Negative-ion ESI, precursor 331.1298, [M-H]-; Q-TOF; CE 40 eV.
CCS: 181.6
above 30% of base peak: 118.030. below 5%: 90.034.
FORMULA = C17H20N2O5
FRAGMENTS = 118.030 C7H4NO-
RDBE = 9
SMILES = CC(Oc1ccccc1C#N)C(=O)N(CC(=O)O)C1CCOCC1
